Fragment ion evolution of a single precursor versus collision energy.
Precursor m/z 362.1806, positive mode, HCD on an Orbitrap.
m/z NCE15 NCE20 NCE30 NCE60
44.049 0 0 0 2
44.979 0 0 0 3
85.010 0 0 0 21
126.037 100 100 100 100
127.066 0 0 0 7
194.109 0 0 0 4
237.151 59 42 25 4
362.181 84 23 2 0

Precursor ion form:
[M+H]+
Assigned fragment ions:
237.151 C12H18FN4+, 126.037 C6H8NS+
What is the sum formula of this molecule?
C18H24FN5S
Deduced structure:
CCc1ncnc(N2CC3CN(Cc4sc(C)nc4C)CC3C2)c1F
